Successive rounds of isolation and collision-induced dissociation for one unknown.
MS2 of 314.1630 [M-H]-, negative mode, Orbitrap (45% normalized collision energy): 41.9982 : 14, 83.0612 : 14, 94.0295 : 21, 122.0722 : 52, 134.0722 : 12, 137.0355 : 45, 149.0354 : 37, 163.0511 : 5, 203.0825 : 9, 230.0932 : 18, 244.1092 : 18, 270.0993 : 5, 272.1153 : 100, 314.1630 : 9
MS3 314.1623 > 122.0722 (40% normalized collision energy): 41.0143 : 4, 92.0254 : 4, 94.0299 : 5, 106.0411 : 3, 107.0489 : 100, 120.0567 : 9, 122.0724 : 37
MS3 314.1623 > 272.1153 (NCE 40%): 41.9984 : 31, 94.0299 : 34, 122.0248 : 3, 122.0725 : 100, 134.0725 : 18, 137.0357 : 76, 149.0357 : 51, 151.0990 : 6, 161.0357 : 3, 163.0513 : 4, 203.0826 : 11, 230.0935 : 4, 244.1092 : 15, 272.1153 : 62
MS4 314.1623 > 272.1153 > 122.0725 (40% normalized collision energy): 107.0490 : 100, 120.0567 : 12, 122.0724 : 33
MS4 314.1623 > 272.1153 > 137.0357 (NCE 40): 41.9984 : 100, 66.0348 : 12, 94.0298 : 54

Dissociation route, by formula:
C16H20N5O2- -(C10H12N2O2)-> C6H8N3-
C16H20N5O2- -(C3H6)-> C13H14N5O2- -(C7H6N2O2)-> C6H8N3-
C16H20N5O2- -(C3H6)-> C13H14N5O2- -(C7H9N3)-> C6H5N2O2-
Suggest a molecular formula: C16H21N5O2. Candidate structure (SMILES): CC(C)n1cnnc1C1CCN(C(=O)c2cncc(O)c2)CC1.
